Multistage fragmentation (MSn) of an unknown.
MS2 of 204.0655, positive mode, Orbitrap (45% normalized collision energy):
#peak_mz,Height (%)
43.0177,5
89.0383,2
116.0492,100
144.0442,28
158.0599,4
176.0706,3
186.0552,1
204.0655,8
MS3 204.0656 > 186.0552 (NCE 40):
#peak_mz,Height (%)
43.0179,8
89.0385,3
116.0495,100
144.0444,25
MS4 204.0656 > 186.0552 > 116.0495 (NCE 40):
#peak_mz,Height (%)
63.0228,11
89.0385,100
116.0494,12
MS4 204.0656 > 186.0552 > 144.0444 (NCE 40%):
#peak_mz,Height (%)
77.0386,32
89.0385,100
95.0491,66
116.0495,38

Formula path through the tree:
C11H10NO3+ -(H2O)-> C11H8NO2+ -(C3H2O2)-> C8H6N+
C11H10NO3+ -(H2O)-> C11H8NO2+ -(C2H2O)-> C9H6NO+
Adduct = [M+H]+
Formula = C11H9NO3
Smiles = Cc1oc(-c2ccccc2)nc1C(=O)O
